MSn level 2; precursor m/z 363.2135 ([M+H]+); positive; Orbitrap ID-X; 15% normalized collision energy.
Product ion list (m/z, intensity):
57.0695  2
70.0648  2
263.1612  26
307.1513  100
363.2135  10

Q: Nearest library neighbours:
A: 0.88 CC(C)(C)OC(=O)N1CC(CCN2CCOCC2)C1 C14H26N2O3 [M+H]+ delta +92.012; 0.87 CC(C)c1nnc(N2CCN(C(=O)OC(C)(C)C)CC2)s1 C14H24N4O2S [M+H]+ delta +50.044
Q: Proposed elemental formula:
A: C17H26N6O3
Q: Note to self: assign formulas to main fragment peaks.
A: 307.1513 C13H19N6O3+, 263.1612 C12H19N6O+
Q: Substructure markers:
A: 57.0695 = butyl cation
Q: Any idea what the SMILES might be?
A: COCCn1cnc2c(N3CCN(C(=O)OC(C)(C)C)CC3)ncnc21
